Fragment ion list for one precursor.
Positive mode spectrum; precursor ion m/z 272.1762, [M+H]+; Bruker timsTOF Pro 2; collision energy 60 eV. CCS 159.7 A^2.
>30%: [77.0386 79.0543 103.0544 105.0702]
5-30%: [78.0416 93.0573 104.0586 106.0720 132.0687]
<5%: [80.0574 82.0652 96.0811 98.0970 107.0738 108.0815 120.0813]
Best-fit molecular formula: C16H21N3O
Annotation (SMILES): Cc1ccccc1Cc1noc(C2CCNC(C)C2)n1
